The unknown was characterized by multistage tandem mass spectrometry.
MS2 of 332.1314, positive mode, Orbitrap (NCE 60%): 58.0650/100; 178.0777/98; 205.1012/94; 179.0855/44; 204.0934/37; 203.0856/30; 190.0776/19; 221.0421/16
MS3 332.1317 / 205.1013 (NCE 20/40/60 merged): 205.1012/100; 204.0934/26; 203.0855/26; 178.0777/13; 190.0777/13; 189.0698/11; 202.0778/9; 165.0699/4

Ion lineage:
C18H22NO3S+, minus C2H9NO3S gives C16H13+
- What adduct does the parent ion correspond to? [M+H]+
- What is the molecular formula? C18H21NO3S
- Any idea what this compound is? 6-[2-(dimethylamino)ethyl]-6,11-dihydrodibenzo[b,e]thiepin-11-ol 5,5-dioxide
- Propose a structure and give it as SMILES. CN(C)CCC1c2ccccc2C(O)c2ccccc2S1(=O)=O
